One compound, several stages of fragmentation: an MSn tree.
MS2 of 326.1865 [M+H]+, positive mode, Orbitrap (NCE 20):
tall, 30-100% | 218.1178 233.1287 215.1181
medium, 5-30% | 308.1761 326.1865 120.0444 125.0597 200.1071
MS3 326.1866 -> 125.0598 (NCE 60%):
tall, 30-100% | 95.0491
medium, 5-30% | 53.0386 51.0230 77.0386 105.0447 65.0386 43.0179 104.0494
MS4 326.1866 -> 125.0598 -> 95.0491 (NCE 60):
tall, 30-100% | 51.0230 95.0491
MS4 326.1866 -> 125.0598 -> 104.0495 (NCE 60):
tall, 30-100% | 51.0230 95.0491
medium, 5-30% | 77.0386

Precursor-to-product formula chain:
C19H24N3O2+ -(C12H15N3)-> C7H9O2+ -(CH2O)-> C6H7O+
Which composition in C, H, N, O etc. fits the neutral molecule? C19H23N3O2
Assigned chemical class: Benzenoids > Benzene and substituted derivatives > Anilides
In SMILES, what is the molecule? Nc1ccccc1NC(=O)CCCCCC(=O)Nc1ccccc1
